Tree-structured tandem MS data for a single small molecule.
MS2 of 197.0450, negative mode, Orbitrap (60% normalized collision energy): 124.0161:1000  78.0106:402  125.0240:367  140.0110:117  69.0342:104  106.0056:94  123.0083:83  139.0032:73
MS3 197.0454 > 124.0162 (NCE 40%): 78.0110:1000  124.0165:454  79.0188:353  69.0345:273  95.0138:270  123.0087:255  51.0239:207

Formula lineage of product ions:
C9H9O5- -(C3H5O2)-> C6H4O3-
Adduct	[M-H]-
Formula	C9H10O5
Class	Benzoic acids and derivatives
Name	Ethyl gallate
Smiles	CCOC(=O)c1cc(O)c(O)c(O)c1
